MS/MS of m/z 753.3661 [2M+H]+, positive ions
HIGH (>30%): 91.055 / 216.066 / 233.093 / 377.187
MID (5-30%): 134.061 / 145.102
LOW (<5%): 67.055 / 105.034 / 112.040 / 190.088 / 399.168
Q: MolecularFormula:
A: C23H24N2O3
Q: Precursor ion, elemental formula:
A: C46H49N4O6+
Q: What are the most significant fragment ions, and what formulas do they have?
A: 377.187 C23H25N2O3+, 233.093 C12H13N2O3+, 216.066 C12H10NO3+, 145.102 C11H13+, 134.061 C8H8NO+, 91.055 C7H7+, 67.055 C5H7+
Q: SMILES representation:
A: O=C(NCC1(c2ccccc2)CCC1)c1ccc(CN2C(=O)CCC2=O)cc1
Q: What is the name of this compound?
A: 4-[(2,5-dioxopyrrolidin-1-yl)methyl]-N-[(1-phenylcyclobutyl)methyl]benzamide
Q: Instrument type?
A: Bruker timsTOF Pro 2
Q: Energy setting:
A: 60 eV
Q: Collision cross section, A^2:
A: 269.1
